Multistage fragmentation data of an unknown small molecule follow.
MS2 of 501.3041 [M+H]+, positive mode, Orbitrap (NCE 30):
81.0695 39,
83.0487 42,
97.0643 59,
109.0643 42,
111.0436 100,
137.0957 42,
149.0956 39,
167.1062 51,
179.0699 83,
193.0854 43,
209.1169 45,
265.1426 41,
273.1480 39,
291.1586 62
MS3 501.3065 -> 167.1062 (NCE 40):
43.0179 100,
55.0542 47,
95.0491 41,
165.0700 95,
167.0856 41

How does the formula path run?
C26H45O9+ -(C16H30O7)-> C10H15O2+
Question: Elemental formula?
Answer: C26H44O9
Question: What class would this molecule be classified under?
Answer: Fatty acids and conjugates
Question: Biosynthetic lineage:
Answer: Polyketides / Linear polyketides / Open-chain polyketides
Question: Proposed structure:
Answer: O=C(O)CCCCCCCCOC(=O)C=C(C)CC1OCC(CC2OC2C(C)C(C)O)C(O)C1O
Question: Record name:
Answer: Mupirocin
